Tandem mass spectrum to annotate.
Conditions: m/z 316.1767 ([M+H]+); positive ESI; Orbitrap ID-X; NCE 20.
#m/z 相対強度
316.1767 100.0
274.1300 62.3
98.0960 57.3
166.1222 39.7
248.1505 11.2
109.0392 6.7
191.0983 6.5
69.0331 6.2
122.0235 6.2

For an [M+H]+ ion, the uncharged species has mass 316.1767 - 1.0073 = 315.1694 Da.
5 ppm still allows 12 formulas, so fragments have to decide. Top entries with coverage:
C16H21N5O2 -0.3 ppm, 97%
C16H29NOS2 +1.2 ppm, 90%
C8H23ClFN9O -1.2 ppm, 84%
C11H22ClN9 +2.4 ppm, 70%
Fragment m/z 109.0392 (C5H5N2O+) is derivable from C16H21N5O2 only; C16H29NOS2 lacks the atoms for it.
Best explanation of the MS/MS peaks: C16H21N5O2 (-0.3 ppm, RDBE 9).
Product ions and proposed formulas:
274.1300 C13H16N5O2+, loss of propene (C3H6)
122.0235 C6H4NO2+, loss of C10H18N4
109.0392 C5H5N2O+, loss of C11H17N3O
69.0331 C4H5O+, loss of C12H17N5O
The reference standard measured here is 5-{4-[4-(propan-2-yl)-4H-1,2,4-triazol-3-yl]piperidine-1-carbonyl}pyridin-3-ol, C16H21N5O2, CC(C)n1cnnc1C1CCN(C(=O)c2cncc(O)c2)CC1.
